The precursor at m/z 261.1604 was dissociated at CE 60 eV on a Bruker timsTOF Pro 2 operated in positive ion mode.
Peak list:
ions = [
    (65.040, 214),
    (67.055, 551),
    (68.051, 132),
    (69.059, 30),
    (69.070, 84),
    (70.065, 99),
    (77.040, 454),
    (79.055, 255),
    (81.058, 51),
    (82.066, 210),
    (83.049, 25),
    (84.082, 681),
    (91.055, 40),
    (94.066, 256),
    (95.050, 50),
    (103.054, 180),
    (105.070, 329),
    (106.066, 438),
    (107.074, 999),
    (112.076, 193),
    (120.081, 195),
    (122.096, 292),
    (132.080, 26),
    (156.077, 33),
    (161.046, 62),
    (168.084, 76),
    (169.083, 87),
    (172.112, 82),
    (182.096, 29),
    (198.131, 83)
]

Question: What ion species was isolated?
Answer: [M+H]+
Question: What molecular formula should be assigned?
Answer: C15H20N2O2
Question: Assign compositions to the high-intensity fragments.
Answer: 107.074 C7H9N+; 106.066 C7H8N+; 84.082 C5H10N+; 77.040 C6H5+; 67.055 C5H7+
Question: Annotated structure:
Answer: Cc1ccc(NC(=O)C2CCCCC(=O)N2)c(C)c1
